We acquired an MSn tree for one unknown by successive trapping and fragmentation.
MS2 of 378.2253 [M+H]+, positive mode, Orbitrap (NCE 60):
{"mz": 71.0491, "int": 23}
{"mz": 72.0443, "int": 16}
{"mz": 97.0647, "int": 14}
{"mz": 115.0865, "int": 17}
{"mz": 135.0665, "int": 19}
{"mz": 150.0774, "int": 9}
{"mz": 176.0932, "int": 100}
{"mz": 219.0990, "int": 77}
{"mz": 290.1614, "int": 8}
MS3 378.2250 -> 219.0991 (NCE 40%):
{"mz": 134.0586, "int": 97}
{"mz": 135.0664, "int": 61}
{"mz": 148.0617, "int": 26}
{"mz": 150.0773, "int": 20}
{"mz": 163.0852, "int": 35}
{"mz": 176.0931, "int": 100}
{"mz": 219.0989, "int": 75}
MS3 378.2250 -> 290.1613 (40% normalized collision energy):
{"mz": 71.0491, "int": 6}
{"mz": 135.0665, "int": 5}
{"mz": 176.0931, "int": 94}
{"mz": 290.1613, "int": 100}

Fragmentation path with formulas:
C17H28N7O3+ -(C8H17NO2)-> C9H11N6O+
C17H28N7O3+ -(C3H8N2O)-> C14H20N5O2+
1. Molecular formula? C17H27N7O3
2. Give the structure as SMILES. CN(C)C(=O)NCCN(C)c1ncnc2c1ncn2CC(O)C1CCCO1
